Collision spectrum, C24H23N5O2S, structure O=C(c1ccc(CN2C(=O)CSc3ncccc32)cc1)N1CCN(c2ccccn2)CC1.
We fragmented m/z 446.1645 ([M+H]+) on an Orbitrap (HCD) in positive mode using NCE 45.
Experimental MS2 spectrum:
Big peaks: 283.0539 [C15H11N2O2S+]
Mid-size peaks: 118.0413 [C8H6O+] 227.0640 [C13H11N2S+] 255.0588 [C14H11N2OS+]
Small peaks: 162.1027 [C9H12N3+]
